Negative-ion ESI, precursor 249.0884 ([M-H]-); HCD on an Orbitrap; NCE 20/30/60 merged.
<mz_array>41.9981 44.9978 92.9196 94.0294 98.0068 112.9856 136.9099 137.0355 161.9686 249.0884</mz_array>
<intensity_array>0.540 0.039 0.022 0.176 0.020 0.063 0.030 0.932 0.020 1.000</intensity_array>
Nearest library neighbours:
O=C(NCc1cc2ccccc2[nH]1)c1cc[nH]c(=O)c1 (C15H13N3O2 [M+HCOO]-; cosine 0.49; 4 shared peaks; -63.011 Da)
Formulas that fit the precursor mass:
C12H14N2O4 (+1.3 ppm), C10H16F2N2OS (+2.1 ppm), C9H15FN2O5 (-3.3 ppm); 6 CHNOPSFCl formulas within 5 ppm
What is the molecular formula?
C12H14N2O4
Peak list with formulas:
137.0355 C6H5N2O2-, 94.0294 C5H4NO-, 44.9978 CHO2-, 41.9981 CNO-
Which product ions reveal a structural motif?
41.9981 = cyanate
Proposed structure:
O=C(NCC1(C(=O)O)CCC1)c1cc[nH]c(=O)c1
Identity:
1-{[(2-oxo-1,2-dihydropyridin-4-yl)formamido]methyl}cyclobutane-1-carboxylic acid
